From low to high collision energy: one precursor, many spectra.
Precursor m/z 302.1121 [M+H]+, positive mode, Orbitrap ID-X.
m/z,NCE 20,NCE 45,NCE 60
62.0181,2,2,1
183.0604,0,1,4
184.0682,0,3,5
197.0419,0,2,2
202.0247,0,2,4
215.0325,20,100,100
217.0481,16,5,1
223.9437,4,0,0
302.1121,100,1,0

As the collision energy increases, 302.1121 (C16H17FN3S+) gives way to 215.0325 (C13H8FS+) as the dominant ion.
{"formula": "C16H16FN3S", "name": "N-(4,5-dihydro-1H-imidazol-2-yl)-N-{2-[(4-fluorophenyl)sulfanyl]benzyl}amine", "smiles": "Fc1ccc(Sc2ccccc2CNC2=NCCN2)cc1"}
